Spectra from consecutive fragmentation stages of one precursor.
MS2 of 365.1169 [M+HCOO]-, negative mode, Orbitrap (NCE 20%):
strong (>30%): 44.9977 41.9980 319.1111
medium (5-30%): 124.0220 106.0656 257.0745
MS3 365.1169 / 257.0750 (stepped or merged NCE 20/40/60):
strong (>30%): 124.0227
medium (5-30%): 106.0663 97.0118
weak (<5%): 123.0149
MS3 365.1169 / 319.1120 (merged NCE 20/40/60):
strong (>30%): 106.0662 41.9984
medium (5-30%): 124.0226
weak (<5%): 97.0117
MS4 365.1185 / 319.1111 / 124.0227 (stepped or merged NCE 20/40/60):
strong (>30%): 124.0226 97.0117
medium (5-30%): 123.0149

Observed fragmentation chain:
C17H21N2O5S-, minus C3H8O4 gives C14H13N2OS-
C17H21N2O5S-, minus CH2O2 gives C16H19N2O3S-, minus C10H13NO3 gives C6H6NS-
Q: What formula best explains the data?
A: C16H20N2O3S
Q: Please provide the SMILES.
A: C(CNC(=O)Nc1ccccc1C)(OCCO)c1cccs1
